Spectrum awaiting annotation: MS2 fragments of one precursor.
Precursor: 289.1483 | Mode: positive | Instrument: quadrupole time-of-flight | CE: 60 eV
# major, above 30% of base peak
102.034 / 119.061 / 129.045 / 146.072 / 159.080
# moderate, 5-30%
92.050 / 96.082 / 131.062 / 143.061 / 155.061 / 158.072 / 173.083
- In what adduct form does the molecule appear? [M+H]+
- Neutral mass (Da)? 288.1409
- Report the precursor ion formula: C15H21N4S+
- Identify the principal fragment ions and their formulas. 173.083 C9H9N4+; 159.080 C9H9N3+; 158.072 C9H8N3+; 146.072 C8H8N3+; 129.045 C8H5N2+
- Deduce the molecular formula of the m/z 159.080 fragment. C9H9N3+
- What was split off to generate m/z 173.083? C6H12S
- Molecular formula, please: C15H20N4S
- Total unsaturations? 8
- Predicted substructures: tertiary amine; aniline nitrogen; thioether; benzene ring; pyrrolidine; pyrimidine
- Can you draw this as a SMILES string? CSCC1CCCN1Cc1nc(N)c2ccccc2n1
- Compound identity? 2-({2-[(methylsulfanyl)methyl]pyrrolidin-1-yl}methyl)quinazolin-4-amine
